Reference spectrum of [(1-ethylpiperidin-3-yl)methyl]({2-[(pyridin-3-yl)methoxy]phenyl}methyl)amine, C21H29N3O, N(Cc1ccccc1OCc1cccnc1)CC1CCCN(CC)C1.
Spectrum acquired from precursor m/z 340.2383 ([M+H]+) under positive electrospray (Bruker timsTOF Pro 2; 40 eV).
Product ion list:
intermediate [5 to 30%]:
72.080 / 110.096 / 126.127 / 167.072 / 170.096 / 183.067
dominant [over 30%]:
92.049 / 198.092
